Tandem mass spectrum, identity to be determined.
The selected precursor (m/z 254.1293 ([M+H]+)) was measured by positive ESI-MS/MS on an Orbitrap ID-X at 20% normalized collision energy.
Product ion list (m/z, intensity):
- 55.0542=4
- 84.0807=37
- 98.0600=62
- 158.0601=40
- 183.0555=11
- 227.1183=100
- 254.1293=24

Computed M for [M+H]+: 254.1293 - 1.0073 = 253.1220
Mass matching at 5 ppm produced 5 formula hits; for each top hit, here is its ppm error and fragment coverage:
C7H17ClFN7 +0.9 ppm, 76%
C15H15N3O +2.0 ppm, 100%
C12H16FN3O2 -2.5 ppm, 41%
C13H20NO2P -4.5 ppm, 41%
C7H19N5O3S +4.6 ppm, 100%
Rather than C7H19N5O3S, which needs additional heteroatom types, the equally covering C15H15N3O is selected (+2.0 ppm, RDBE 10).
Can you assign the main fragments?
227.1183 C14H15N2O+, loss of hydrogen cyanide (CHN)
183.0555 C11H7N2O+, loss of pyrrolidine (C4H9N)
158.0601 C10H8NO+, loss of C5H8N2
98.0600 C5H8NO+, loss of C10H8N2
55.0542 C4H7+, loss of C11H9N3O
Cleavage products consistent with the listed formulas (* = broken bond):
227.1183 *Cn1c(C(=O)N2CCCC2)cc2ccccc21
183.0555 *C(=O)c1cc2ccccc2n1CC#N
158.0601 *Cn1c(C(*)=O)cc2ccccc21
98.0600 *C(=O)N1CCCC1
Verdict: C(=O)(c1cc2ccccc2n1CC#N)N1CCCC1 (formula C15H15N3O).
